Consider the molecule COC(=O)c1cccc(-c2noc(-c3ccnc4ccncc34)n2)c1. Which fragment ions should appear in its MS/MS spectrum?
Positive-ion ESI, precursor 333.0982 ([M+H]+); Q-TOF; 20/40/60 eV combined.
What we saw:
large [>30%]: 103.0421, 130.0531, 333.0995
medium [5-30%]: 129.0453, 157.0403, 301.0730
small [<5%]: 76.0318, 102.0344, 159.0557, 218.0717, 245.0826, 273.0782
